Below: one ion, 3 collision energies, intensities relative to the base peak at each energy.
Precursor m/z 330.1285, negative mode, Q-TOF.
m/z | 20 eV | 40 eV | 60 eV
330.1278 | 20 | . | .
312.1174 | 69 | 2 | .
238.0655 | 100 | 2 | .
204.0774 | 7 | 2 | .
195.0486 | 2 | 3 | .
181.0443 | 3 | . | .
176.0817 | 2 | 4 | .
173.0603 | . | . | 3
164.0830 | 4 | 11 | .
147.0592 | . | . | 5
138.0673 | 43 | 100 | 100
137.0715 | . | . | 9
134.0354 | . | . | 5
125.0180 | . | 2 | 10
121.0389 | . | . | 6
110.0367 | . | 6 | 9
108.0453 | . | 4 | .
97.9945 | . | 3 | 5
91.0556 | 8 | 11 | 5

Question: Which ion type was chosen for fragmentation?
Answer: [M-H]-
Question: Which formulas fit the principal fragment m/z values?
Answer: 312.1174 C17H18N3OS-; 238.0655 C10H12N3O2S-; 125.0180 C5H5N2S-; 91.0556 C7H7-
Question: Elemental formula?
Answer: C17H21N3O2S
Question: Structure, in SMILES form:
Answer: O=C(NCC(O)Cc1ccccc1)C1CCCN1c1nccs1
